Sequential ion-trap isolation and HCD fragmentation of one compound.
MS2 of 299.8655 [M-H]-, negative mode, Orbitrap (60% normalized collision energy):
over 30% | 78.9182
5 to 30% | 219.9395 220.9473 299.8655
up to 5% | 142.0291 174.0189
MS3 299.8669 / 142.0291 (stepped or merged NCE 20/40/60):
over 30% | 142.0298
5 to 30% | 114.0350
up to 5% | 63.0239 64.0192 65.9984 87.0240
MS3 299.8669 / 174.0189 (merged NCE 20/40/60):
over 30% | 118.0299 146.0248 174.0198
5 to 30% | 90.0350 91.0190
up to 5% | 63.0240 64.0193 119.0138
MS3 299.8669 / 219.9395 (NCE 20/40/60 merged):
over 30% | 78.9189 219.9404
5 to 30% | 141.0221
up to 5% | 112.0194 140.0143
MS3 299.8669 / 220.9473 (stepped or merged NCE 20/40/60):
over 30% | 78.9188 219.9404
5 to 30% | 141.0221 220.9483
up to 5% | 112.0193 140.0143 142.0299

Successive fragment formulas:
C9H4Br2NO-, minus Br2 gives C9H4NO-
C9H4Br2NO-, minus BrH gives C9H3BrNO-
C9H4Br2NO-, minus Br gives C9H4BrNO-
Write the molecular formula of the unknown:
C9H5Br2NO
Name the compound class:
Indoles and derivatives
Give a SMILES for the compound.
O=Cc1c[nH]c2cc(Br)c(Br)cc12
Annotated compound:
5,6-Dibromo-1H-indole-3-carbaldehyde
